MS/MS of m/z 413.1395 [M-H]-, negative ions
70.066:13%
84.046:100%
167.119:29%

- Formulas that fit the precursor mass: C21H23ClN4O3 (+2.2 ppm), C15H24F6O6 (-2.2 ppm), C27H18N4O (-3.1 ppm); 177 CHNOPSFCl formulas within 10 ppm
- Top-ranked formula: C21H23ClN4O3
- Key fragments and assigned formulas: 167.119 C9H15N2O-, 84.046 C4H6NO-, 70.066 C4H8N-
- Hydrogen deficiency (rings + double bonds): 12
- Output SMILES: O=C(Nc1ccnc(Oc2ccccc2Cl)c1)N1CCCN(C(=O)C2CC2)CC1
- Which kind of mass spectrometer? Bruker timsTOF Pro 2
- Energy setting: 40 eV
- CCS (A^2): 212.5
